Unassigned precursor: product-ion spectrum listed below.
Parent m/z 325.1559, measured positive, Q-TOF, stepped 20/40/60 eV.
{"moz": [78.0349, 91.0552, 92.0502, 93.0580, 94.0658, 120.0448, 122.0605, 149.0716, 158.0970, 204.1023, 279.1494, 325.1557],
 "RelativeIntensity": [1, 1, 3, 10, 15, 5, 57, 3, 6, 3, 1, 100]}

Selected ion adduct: [M+H]+. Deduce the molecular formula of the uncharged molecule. C19H20N2O3. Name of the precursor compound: 1-(6-methylpyridine-3-carbonyl)-4-phenylpiperidine-4-carboxylic acid. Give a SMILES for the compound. Cc1ccc(C(=O)N2CCC(C(=O)O)(c3ccccc3)CC2)cn1.
